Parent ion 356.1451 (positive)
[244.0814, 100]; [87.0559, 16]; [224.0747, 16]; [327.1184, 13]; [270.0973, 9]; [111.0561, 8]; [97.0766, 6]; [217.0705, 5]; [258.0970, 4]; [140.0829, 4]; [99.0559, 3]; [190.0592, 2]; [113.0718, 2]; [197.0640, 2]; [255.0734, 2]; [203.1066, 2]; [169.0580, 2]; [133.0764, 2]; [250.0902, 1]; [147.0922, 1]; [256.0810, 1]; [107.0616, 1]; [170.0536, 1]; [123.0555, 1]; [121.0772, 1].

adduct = [M+H]+
candidate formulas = C16H20ClF2N5 (+0.8 ppm), C14H16F3N7O (+2.8 ppm), C15H24ClF2NO4 (+4.6 ppm); 69 CHNOPSFCl formulas within 10 ppm
formula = C14H16F3N7O
fragments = 327.1184 C13H14F3N6O+; 270.0973 C11H11F3N5+; 244.0814 C9H9F3N5+; 224.0747 C9H8F2N5+; 87.0559 C3H7N2O+
smiles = C1CNC(=O)N1C1CN(c2nn3c(C(F)(F)F)nnc3c(C)c2C)C1
instrument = Bruker timsTOF Pro 2
collision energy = 40 eV
ccs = 175.2
